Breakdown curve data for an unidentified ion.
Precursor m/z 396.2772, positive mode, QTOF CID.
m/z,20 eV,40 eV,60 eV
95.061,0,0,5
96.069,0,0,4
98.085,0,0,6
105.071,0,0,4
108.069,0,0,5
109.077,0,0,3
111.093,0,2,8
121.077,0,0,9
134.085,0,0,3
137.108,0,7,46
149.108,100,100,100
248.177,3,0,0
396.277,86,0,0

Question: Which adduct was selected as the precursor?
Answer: [M+H]+
Question: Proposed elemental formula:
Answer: C23H33N5O
Question: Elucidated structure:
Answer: Cc1nc2n(c1CN1CCN(CC(=O)NC(C)c3ccccc3)CC1)CCCC2
